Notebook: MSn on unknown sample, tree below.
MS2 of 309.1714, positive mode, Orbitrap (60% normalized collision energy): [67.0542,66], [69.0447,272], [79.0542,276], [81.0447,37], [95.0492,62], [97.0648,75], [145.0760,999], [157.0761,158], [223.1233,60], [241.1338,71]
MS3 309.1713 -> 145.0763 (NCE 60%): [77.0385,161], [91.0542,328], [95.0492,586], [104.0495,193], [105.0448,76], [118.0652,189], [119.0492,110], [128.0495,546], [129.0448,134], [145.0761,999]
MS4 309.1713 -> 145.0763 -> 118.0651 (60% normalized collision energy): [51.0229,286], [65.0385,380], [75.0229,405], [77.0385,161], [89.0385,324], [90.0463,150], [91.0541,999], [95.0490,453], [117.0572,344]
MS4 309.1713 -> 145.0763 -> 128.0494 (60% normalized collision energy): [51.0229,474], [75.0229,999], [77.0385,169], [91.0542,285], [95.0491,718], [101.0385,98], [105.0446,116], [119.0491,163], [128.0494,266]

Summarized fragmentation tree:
C18H21N4O+ -(C9H12N2O)-> C9H9N2+ -(CHN)-> C8H8N+
C18H21N4O+ -(C9H12N2O)-> C9H9N2+ -(H3N)-> C9H6N+
{"adduct": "[M+H]+", "formula": "C18H20N4O", "smiles": "OC1CC(Cn2cccn2)CC1Nc1ccnc2ccccc12"}
